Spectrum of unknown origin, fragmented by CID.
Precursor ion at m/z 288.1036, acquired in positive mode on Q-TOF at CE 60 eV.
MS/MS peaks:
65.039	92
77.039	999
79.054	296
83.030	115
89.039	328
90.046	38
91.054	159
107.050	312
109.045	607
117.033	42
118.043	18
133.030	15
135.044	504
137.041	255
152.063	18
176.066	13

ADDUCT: [M+H]+
FORMULA: C16H14FNO3
SMILES: Cc1ccc(C(=O)NCc2cccc(C(=O)O)c2)cc1F
NAME: 3-{[(3-fluoro-4-methylphenyl)formamido]methyl}benzoic acid
